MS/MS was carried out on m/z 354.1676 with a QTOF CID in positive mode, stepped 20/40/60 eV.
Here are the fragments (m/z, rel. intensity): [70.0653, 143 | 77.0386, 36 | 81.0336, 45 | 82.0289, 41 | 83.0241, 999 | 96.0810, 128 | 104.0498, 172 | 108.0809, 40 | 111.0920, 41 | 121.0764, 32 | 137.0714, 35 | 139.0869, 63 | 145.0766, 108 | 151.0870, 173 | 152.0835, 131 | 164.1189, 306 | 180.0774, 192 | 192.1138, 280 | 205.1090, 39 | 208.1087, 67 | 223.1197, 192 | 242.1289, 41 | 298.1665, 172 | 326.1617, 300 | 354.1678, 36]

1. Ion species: [M+H]+
2. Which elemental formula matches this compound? C17H19N7O2
3. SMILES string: c1cccc(-c2nnn(C(C)C(=O)N3CCCC3c3nc(C)no3)n2)c1
